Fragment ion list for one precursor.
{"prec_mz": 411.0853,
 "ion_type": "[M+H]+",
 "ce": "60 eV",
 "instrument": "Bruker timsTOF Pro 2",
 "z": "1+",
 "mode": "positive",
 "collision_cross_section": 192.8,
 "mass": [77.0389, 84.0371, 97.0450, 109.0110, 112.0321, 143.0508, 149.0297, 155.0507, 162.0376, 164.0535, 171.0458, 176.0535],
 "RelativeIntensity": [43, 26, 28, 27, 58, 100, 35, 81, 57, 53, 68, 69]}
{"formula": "C18H19FN2O4S2", "smiles": "COc1cc(F)c(S(=O)(=O)NCC(C)c2nc3ccccc3s2)cc1OC"}
